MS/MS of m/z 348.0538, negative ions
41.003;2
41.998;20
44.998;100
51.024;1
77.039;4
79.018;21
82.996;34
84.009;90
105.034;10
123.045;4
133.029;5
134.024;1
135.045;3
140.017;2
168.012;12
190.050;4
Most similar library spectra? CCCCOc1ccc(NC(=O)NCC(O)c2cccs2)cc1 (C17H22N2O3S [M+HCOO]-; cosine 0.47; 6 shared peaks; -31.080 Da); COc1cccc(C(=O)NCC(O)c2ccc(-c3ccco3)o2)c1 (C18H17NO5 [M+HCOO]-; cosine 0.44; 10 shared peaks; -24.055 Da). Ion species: [M+HCOO]-. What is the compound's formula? C15H13NO4S. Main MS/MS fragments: 168.012 C7H6NO2S-; 84.009 C3H2NO2-; 82.996 C4H3S-; 79.018 C5H3O-; 41.998 CNO-. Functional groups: amide; alcohol; furan; thiophene. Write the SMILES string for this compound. O=C(NCC(O)c1ccc(-c2ccco2)o1)c1cccs1. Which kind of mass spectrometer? Orbitrap ID-X. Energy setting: 60% (normalized).
